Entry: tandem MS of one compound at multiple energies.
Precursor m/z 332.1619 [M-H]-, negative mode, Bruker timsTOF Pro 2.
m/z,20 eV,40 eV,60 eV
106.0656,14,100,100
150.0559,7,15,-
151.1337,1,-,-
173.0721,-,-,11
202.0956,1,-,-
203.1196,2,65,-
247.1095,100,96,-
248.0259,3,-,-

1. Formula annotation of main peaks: 203.1196 C12H15N2O-, 173.0721 C10H9N2O-, 150.0559 C8H8NO2-, 106.0656 C7H8N-
2. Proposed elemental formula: C17H23N3O4
3. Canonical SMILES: O=C(Nc1ccc(C(=O)O)c(C)c1)C1CCCN1C(=O)NC(C)C
